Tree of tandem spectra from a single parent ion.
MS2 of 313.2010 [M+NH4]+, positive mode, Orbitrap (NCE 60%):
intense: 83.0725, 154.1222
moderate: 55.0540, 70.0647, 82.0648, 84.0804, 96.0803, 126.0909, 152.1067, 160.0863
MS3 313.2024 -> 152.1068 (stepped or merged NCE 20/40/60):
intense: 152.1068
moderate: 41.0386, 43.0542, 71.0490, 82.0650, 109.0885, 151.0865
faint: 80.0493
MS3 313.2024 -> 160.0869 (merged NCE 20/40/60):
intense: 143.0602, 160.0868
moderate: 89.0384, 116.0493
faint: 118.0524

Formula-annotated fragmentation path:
C18H25N4O+ -(C9H15NO)-> C9H10N3+
1. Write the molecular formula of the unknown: C18H21N3O
2. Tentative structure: CCc1[nH]ccc1C(=O)N1CCN(C2CC2)c2ccccc21
